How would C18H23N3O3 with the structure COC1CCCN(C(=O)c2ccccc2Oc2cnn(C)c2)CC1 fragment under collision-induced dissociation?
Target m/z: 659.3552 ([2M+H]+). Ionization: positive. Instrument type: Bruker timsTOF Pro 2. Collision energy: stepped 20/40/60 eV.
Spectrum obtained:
++ (5 to 30%)	298.1555 [C17H20N3O2+]	247.1332
+++ (over 30%)	330.1812 [C18H24N3O3+]	201.0671 [C11H9N2O2+]
